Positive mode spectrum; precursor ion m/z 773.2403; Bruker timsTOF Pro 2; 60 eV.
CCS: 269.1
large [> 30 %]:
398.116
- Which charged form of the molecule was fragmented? [2M+Na]+
- Deduce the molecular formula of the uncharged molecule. C18H21N3O4S
- Determine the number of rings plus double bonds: 10
